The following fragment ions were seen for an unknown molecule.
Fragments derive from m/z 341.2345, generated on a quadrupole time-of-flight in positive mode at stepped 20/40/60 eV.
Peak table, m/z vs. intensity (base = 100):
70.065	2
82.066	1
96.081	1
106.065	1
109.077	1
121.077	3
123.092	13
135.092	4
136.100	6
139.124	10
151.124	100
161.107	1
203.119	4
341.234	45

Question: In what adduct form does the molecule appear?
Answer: [M+H]+
Question: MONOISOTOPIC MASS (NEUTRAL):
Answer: 340.2263
Question: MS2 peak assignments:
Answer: 151.124 C9H15N2+, 139.124 C8H15N2+, 123.092 C7H11N2+
Question: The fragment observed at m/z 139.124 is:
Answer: C8H15N2+
Question: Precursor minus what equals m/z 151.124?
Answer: C11H14N2O
Question: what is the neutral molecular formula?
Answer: C20H28N4O
Question: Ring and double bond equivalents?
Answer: 9
Question: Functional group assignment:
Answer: amide; aniline nitrogen; benzene ring; pyrazole
Question: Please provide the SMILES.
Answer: CCc1nn(C)c(CC)c1CNc1ccc2c(c1)CCCN2C(C)=O
Question: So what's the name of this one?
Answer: 1-(6-{[(3,5-diethyl-1-methyl-1H-pyrazol-4-yl)methyl]amino}-1,2,3,4-tetrahydroquinolin-1-yl)ethan-1-one
